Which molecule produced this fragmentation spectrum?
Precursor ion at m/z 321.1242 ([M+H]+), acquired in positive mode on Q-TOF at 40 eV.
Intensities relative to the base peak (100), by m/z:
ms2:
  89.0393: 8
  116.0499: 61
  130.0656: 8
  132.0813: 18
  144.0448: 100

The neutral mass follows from [M+H]+ as 321.1242 - 1.0073 = 320.1169 Da.
Against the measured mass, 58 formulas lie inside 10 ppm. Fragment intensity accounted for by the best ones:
C12H16N8OS +0.5 ppm, 100%
C16H17FN2O4 -1.0 ppm, 100%
C19H16N2O3 +2.6 ppm, 100%
Parsimony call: C19H16N2O3 (+2.6 ppm, RDBE 13) beats C12H16N8OS, which covers the fragments equally but needs more heteroatom kinds.
Going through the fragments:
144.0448 C9H6NO+, loss of C10H11NO2
132.0813 C9H10N+, loss of C10H7NO3
130.0656 C9H8N+, loss of C10H9NO3
116.0499 C8H6N+, loss of C11H11NO3
89.0393 C7H5+, loss of C12H12N2O3
Interpreted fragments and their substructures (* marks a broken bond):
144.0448 *C(=O)c1cccc(CC#N)c1
132.0813 *C1Cc2ccccc2CN1*
130.0656 *C1Cc2ccccc2CN1*
116.0499 *c1cccc(CC#N)c1
Confirmed: N#CCc1cccc(C(=O)N2Cc3ccccc3CC2C(=O)O)c1 (C19H16N2O3).
Chiral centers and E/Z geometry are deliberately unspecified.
